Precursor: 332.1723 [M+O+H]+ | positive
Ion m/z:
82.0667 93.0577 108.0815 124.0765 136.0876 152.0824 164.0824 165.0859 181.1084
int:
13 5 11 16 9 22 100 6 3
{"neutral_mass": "315.1695", "formula": "C16H21N5O2", "fragments": "164.0824 C8H10N3O+, 136.0876 C7H10N3+, 124.0765 C7H10NO+, 108.0815 C7H10N+, 93.0577 C6H7N+, 82.0667 C5H8N+", "groups": "amide", "smiles": "CNc1cc2c(nn1)CCN(C(=O)C(C)c1c(C)noc1C)C2", "instrument": "Bruker timsTOF Pro 2", "collision_energy": "40 eV", "ccs": "180.0"}
